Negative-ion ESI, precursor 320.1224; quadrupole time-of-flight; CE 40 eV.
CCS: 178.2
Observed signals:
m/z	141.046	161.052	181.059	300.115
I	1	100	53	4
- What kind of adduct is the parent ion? [M-H]-
- Neutral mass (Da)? 321.1289
- Neutral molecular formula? C16H17F2N3O2
- Annotated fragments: 300.115 C16H15FN3O2-; 181.059 C9H7F2N2-; 161.052 C9H6FN2-
- Note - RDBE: 9
- Exam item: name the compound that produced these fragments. N-[1-(difluoromethyl)-1H-indol-6-yl]-2-(6-oxopiperidin-2-yl)acetamide
- SMILES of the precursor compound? O=C(CC1CCCC(=O)N1)Nc1ccc2ccn(C(F)F)c2c1
